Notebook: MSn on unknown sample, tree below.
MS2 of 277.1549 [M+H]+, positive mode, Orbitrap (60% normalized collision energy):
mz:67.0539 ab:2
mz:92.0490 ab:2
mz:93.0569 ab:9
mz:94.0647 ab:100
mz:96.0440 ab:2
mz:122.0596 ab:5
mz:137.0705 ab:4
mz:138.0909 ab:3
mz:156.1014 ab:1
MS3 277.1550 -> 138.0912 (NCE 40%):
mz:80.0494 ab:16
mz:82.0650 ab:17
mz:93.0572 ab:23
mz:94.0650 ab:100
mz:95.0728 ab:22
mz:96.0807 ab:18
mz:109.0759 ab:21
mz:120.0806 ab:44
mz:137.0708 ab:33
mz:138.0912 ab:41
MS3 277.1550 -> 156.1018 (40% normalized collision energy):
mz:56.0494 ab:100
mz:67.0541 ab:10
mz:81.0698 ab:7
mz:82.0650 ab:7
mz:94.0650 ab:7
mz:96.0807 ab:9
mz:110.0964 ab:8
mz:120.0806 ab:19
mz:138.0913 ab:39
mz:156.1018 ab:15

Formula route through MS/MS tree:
C15H21N2O3+ -(C7H9NO2)-> C8H12NO+
C15H21N2O3+ -(C7H7NO)-> C8H14NO2+
formula: C15H20N2O3
smiles: Cc1cc(C(=O)N2CCC(CCC(=O)O)CC2)ccn1
